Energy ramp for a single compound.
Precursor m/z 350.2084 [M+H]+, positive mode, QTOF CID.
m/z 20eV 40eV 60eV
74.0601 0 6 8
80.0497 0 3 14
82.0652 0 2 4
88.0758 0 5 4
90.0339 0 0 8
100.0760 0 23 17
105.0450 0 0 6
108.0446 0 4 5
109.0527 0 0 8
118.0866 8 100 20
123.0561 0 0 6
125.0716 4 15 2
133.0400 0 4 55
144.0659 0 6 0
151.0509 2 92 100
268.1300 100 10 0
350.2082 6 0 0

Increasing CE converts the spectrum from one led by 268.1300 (C12H18N3O4+) to one led by 151.0509 (C7H7N2O2+).
Annotate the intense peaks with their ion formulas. 268.1300 C12H18N3O4+, 151.0509 C7H7N2O2+, 133.0400 C7H5N2O+, 125.0716 C6H9N2O+, 118.0866 C5H12NO2+, 100.0760 C5H10NO+, 80.0497 C5H6N+. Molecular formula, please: C18H27N3O4. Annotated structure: c1c(CNC(=O)N2CCOC(CO)C2)ccnc1OC1CCCCC1.
